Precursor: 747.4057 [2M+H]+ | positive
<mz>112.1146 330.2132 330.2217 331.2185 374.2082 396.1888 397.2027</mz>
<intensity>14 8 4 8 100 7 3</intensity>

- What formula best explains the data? C20H27N3O4
- What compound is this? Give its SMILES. C1CCCCN(CC(=O)Nc2cccc(NC(=O)C3(C(=O)O)CCC3)c2)C1
- Instrument: Bruker timsTOF Pro 2
- Energy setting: 40 eV
- CCS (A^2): 275.4
